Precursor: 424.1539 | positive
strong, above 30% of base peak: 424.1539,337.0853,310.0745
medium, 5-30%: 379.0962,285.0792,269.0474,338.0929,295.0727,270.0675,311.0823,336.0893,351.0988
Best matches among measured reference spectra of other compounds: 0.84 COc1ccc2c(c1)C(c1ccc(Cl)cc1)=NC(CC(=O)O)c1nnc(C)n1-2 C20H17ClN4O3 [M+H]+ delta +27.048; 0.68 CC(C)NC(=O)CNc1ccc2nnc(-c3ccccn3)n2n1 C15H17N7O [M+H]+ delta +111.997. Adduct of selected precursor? [M+H]+. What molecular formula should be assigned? C22H22ClN5O2. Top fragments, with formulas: 379.0962 C20H16ClN4O2+, 337.0853 C18H14ClN4O+, 310.0745 C17H13ClN3O+, 285.0792 C16H14ClN2O+, 270.0675 C16H13ClNO+. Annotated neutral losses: C2H7N (dimethylamine or ethylamine) to 379.0962. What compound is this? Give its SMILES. c1(C2=NC(CC(=O)NCC)c3nnc(C)n3-c3ccc(OC)cc32)ccc(Cl)cc1. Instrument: Orbitrap ID-X. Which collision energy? merged NCE 20/45/60.
